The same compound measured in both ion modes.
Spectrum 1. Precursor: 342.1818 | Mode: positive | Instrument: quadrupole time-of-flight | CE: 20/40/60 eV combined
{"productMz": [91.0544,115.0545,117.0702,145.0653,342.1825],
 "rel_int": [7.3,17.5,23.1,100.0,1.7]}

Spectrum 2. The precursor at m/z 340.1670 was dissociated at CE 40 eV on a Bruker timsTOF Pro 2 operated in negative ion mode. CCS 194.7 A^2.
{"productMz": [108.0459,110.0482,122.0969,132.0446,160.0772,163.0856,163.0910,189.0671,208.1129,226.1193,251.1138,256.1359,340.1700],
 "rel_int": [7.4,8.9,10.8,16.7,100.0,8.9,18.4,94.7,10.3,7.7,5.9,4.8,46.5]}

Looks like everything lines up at 341.1745 from 342.1818 as [M+H]+; 341.1743 from 340.1670 as [M-H]- neutral.
Write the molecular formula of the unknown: C19H23N3O3. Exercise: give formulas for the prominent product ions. from the [M+H]+ precursor, 145.0653 C10H9O+; 117.0702 C9H9+; 115.0545 C9H7+; 91.0544 C7H7+. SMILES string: c1cc(C(=O)NC(c2nc(C)no2)C2CCOCC2)cc2c1CCC2.
